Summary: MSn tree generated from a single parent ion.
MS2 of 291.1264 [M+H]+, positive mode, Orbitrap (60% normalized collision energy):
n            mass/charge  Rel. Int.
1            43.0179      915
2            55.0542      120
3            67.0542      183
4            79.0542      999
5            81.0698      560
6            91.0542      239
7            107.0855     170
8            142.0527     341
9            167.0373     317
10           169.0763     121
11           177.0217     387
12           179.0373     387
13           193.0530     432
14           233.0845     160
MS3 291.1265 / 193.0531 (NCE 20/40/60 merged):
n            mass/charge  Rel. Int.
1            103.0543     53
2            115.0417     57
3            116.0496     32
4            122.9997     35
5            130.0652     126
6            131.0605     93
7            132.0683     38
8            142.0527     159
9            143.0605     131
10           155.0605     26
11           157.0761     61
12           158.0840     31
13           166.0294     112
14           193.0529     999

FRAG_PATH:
C16H20ClN2O+, minus C6H10O gives C10H10ClN2+
What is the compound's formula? C16H19ClN2O. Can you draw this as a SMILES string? Cc1c(N2C3CCC2CC(C)(O)C3)ccc(C#N)c1Cl.
